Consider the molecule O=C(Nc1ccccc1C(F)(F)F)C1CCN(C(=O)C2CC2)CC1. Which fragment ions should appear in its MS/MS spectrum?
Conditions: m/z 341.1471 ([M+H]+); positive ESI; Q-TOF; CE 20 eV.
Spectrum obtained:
69.034/4 <C4H5O+>, 84.081/9 <C5H10N+>, 112.077/88 <C6H10NO+>, 131.118/42, 152.108/29, 180.103/88 <C10H14NO2+>, 273.121/55 <C13H16F3N2O+>, 301.136/4 <C17H18FN2O2+>, 341.147/100 <C17H20F3N2O2+>
